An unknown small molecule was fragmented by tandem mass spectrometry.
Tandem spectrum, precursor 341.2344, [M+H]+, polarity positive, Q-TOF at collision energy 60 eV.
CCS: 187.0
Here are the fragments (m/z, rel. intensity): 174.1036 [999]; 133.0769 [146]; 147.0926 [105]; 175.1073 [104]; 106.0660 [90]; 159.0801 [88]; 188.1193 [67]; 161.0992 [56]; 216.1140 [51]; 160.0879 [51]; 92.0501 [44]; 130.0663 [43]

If [M+H]+ is correct, the neutral compound is 341.2344 - 1.0073 = 340.2271 Da.
Mass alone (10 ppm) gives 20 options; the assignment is C20H28N4O, error +2.4 ppm, RDBE 9.
Explaining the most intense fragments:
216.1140 C12H14N3O+, loss of C8H15N
188.1193 C11H14N3+, loss of C9H15NO
174.1036 C10H12N3+, loss of C10H17NO
160.0879 C9H10N3+, loss of C11H19NO
106.0660 C7H8N+, loss of C13H21N3O
92.0501 C6H6N+, loss of C14H23N3O
These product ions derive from Cc1cc2nc(C)c(CCC(=O)N(C3CCCC3)C3CC3)c(C)n2n1, molecular formula C20H28N4O.
